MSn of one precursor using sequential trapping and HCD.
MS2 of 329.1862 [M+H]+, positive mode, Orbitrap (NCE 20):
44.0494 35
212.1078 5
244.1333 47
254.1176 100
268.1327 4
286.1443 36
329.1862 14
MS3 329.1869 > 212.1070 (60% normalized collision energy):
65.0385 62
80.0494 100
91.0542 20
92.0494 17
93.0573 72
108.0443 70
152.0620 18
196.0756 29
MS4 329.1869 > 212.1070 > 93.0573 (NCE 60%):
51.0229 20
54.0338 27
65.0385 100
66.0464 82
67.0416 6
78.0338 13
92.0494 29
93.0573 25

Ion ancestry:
C19H25N2O3+ -(C5H11NO2)-> C14H14NO+ -(C8H7O)-> C6H7N+
FORMULA	C19H24N2O3
SMILES	COCCc1ccc(Oc2ccc(NC(=O)CC(C)N)cc2)cc1
